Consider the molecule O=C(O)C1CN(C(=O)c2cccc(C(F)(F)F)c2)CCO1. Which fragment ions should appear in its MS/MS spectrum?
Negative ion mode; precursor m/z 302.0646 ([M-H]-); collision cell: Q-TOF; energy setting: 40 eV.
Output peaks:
strong [> 30 %] at m/z 145.027 [C7H4F3-].
medium [5–30 %] at m/z 189.016 189.021 [C10H5O4-] 232.060 [C10H9F3NO2-].
weak [≤ 5 %] at m/z 188.029 232.050 232.055.
CCS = 164.3
